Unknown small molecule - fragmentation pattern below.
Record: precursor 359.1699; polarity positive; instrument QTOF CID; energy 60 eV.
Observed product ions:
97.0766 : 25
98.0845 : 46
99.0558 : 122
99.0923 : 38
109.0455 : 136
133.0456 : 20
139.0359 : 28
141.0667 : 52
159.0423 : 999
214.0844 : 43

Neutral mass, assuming [M+H]+: 359.1699 - 1.0073 = 358.1626 Da.
Of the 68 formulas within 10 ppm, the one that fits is C16H21F3N4O2 (+2.7 ppm, RDBE 7).
The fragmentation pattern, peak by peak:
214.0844 C11H11F3N+, loss of C5H11N3O2
159.0423 C8H6F3+, loss of C8H16N4O2
141.0667 C6H9N2O2+, loss of C10H13F3N2
99.0558 C4H7N2O+, loss of C12H15F3N2O
98.0845 C5H10N2+, loss of C11H12F3N2O2
Cleaved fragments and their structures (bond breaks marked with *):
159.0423 *Cc1cccc(C(F)(F)F)c1
Everything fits [3-(4-{[3-(trifluoromethyl)phenyl]methyl}piperazin-1-yl)propanoyl]urea, C16H21F3N4O2, SMILES NC(=O)NC(=O)CCN1CCN(Cc2cccc(C(F)(F)F)c2)CC1.
